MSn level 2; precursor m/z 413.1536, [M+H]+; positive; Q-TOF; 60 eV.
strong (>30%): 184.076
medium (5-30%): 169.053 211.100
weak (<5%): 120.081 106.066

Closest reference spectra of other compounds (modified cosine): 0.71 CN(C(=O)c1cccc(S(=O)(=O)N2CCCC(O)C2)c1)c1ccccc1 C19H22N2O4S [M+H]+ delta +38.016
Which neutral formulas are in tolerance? C14H23ClF6N4O (-0.3 ppm), C10H27F2N6O5PS (-1.5 ppm), C22H24N2O4S (+1.6 ppm), C25H18F2N4 (-8.8 ppm), C17H27ClF6S (+9.0 ppm); 175 CHNOPSFCl formulas within 10 ppm
Best-fit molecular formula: C22H24N2O4S
Putative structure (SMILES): N(C)(C(=O)c1cccc(S(=O)(=O)N2CC3CC4CC3C2C4O)c1)c1ccccc1
